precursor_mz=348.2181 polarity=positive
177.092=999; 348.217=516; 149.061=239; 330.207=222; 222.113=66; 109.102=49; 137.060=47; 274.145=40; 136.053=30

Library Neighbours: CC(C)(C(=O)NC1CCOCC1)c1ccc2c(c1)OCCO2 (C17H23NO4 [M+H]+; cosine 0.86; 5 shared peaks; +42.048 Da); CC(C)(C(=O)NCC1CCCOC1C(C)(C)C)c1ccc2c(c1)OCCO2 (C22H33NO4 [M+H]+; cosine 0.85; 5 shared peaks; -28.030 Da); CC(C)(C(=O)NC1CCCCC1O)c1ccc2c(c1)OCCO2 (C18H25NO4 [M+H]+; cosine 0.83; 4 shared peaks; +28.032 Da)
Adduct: [M+H]+
Candidate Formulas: C18H34FNS2 (-2.4 ppm), C20H29NO4 (+3.4 ppm), C15H29F4NO3 (+7.1 ppm), C11H28F3N7S (+8.4 ppm), C16H31FN3O2P (-8.5 ppm); 21 CHNOPSFCl formulas within 10 ppm
Formula: C20H29NO4
Neutral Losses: H2O (water) to 330.207
Groups: amide; benzene ring
Smiles: CC1(C)CC(NC(=O)C(C)(C)c2ccc3c(c2)OCCO3)C(C)(C)O1
Instrument: Bruker timsTOF Pro 2
Collision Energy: 20/40/60 eV combined
Ccs: 185.2
